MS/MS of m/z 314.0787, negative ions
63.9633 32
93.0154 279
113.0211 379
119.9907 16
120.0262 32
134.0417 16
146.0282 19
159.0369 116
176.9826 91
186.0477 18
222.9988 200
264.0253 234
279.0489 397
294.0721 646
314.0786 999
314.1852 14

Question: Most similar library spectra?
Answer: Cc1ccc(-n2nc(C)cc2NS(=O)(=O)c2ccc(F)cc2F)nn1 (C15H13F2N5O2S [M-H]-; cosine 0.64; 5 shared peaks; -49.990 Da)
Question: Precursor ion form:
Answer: [M-H]-
Question: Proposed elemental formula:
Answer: C13H15F2N3O2S
Question: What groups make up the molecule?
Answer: sulfonamide, benzene ring, pyrazole, aryl fluoride
Question: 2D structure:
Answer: CC(C)c1nn(C)cc1NS(=O)(=O)c1ccc(F)cc1F
Question: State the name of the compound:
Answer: 2,4-difluoro-N-[1-methyl-3-(propan-2-yl)-1H-pyrazol-4-yl]benzene-1-sulfonamide
Question: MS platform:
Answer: Bruker timsTOF Pro 2
Question: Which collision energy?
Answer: stepped 20/40/60 eV
Question: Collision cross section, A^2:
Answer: 168.4
